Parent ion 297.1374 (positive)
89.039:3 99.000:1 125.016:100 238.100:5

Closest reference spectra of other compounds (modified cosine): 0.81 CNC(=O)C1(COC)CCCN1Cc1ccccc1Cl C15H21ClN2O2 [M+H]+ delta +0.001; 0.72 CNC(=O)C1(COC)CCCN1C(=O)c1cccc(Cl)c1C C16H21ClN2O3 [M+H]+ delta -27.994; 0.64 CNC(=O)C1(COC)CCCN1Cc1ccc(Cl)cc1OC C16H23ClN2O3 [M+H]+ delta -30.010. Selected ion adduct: [M+H]+. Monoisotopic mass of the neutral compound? 296.1292. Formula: C15H21ClN2O2. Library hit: 1-[(4-chlorophenyl)methyl]-2-(methoxymethyl)-N-methylpyrrolidine-2-carboxamide. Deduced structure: CNC(=O)C1(COC)CCCN1Cc1ccc(Cl)cc1. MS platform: Bruker timsTOF Pro 2. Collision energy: 40 eV. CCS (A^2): 169.4.
